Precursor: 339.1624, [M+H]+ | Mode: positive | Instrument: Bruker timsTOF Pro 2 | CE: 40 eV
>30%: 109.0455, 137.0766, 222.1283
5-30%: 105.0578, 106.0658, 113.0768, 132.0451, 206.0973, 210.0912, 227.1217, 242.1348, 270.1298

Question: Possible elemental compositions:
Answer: C19H19FN4O (+2.5 ppm), C15H27FO5S (-3.5 ppm), C14H25F2N2O3P (-5.8 ppm), C13H24ClFN4O3 (+9.0 ppm), C10H23ClN8O3 (-9.0 ppm); 47 CHNOPSFCl formulas within 10 ppm
Question: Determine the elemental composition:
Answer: C19H19FN4O
Question: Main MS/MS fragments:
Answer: 222.1283 C16H16N+; 137.0766 C9H10F+; 109.0455 C7H6F+
Question: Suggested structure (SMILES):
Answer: CC(C)(C(=O)Nc1cccc(Cn2cncn2)c1)c1ccccc1F
